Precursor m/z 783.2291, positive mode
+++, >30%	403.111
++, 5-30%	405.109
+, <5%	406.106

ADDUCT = [2M+Na]+
FORMULA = C18H21FN2O4S
PRECURSOR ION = C36H42F2N4NaO8S2+
INSTRUMENT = Bruker timsTOF Pro 2
COLLISION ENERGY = 20/40/60 eV combined
CCS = 286.0
